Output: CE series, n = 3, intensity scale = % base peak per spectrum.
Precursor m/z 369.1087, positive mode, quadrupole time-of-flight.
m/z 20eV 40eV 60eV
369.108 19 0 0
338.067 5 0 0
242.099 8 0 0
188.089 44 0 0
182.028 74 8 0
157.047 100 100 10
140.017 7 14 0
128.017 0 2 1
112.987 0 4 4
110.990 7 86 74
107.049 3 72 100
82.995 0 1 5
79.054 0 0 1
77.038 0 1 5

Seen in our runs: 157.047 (C8H7F2O+) tops the low-energy scan, 107.049 (C7H7O+) tops the high-energy scan.
- PRECURSOR_TYPE: [M+H]+
- Annotate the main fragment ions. 188.089 C9H12F2NO+; 157.047 C8H7F2O+; 140.017 C6H6NOS+; 110.990 C5H3OS+; 107.049 C7H7O+
- What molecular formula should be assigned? C17H18F2N2O3S
- Enter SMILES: CN(Cc1ccc(OC(F)F)cc1)C(=O)CCNC(=O)c1ccsc1
